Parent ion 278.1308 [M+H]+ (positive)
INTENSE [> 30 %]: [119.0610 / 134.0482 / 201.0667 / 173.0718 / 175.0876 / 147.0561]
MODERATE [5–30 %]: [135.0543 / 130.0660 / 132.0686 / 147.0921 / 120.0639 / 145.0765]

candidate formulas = C11H17F2N3O3 (-1.0 ppm), C14H16FN3O2 (+3.1 ppm), C9H17ClFN7 (+6.2 ppm); 19 CHNOPSFCl formulas within 10 ppm
formula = C14H16FN3O2
smiles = O=C(NCCCF)c1ccc2[nH]c(=O)n(C3CC3)c2c1
instrument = Bruker timsTOF Pro 2
collision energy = 40 eV
ccs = 164.9
